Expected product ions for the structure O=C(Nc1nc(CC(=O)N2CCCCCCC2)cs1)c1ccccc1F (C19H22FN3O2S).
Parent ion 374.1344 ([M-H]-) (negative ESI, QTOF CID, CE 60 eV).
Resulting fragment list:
{"msms": [[75.024, 268], [95.030, 450], [115.031, 141], [143.026, 61], [163.031, 1000], [173.007, 40], [183.054, 88], [189.013, 30], [210.091, 45], [214.020, 114], [241.005, 31]]}
Ion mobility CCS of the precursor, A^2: 190.1
